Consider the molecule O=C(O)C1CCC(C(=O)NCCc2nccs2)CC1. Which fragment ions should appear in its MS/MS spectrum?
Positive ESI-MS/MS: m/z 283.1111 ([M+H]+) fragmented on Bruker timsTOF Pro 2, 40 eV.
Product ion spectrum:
|m/z|intensity|
|---|---|
|79.0549|11|
|81.0706|66|
|100.0223|22|
|109.0655|8|
|112.0221|100|
|127.0759|3|
|129.0487|9|
Collision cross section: 169.9
